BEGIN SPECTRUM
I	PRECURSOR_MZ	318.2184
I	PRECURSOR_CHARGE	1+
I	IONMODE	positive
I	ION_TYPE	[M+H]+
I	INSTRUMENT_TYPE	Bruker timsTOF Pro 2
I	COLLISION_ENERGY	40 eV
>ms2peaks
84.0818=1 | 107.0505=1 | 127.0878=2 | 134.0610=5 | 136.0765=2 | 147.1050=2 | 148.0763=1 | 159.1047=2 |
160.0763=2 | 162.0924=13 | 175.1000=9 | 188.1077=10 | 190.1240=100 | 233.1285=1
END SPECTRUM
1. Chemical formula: C18H27N3O2
2. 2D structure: C=CC(C)(C)NC(=O)NC1CCCN(c2cccc(OC)c2)C1
